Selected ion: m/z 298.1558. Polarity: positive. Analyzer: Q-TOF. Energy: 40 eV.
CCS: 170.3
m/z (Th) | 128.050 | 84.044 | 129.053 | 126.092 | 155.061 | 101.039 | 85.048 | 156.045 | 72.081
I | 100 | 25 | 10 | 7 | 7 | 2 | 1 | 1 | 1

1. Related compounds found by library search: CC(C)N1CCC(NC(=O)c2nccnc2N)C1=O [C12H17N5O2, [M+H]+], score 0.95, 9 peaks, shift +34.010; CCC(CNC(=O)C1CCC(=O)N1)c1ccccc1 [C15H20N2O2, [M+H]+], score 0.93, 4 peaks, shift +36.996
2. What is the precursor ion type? [M+H]+
3. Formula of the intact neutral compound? C17H19N3O2
4. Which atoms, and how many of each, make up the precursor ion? C17H20N3O2+
5. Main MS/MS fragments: 155.061 C10H7N2+; 128.050 C9H6N+; 126.092 C7H12NO+; 84.044 C4H6NO+
6. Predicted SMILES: CC(C)N1CCC(NC(=O)c2nccc3ccccc23)C1=O
